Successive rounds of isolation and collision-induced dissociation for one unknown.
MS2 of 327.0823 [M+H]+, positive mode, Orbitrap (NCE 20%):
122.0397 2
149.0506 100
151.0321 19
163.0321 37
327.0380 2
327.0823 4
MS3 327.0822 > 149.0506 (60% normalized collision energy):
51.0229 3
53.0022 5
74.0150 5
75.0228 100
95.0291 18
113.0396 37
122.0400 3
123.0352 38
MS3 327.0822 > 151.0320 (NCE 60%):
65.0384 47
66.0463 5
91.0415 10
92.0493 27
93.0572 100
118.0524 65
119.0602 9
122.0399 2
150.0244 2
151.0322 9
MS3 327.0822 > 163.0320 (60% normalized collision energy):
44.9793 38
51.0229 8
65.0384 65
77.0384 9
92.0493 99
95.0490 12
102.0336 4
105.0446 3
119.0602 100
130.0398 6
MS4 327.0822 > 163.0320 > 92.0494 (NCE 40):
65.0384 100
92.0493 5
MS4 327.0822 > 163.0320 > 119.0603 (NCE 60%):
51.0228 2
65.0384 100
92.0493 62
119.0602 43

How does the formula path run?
C15H12FN6S+ -(C8H5FN4)-> C7H7N2S+
C15H12FN6S+ -(C7H5FN4)-> C8H7N2S+ -(CS)-> C7H7N2+
FORMULA	C15H11FN6S
SMILES	Fc1ccc(-n2nnnc2CSc2nc3ccccc3[nH]2)cc1
